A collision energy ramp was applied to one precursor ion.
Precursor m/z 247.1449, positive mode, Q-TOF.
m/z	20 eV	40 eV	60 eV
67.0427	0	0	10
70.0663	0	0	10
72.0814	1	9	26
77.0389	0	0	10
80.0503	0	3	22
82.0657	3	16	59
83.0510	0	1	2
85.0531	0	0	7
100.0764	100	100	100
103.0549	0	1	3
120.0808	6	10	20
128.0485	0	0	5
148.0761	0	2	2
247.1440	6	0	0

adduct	[M+H]+
fragments	120.0808 C8H10N+; 100.0764 C5H10NO+; 82.0657 C5H8N+; 80.0503 C5H6N+; 72.0814 C4H10N+; 70.0663 C4H8N+; 67.0427 C4H5N+
formula	C14H18N2O2
smiles	CC1OCCNC1C(=O)N1CCc2ccccc21
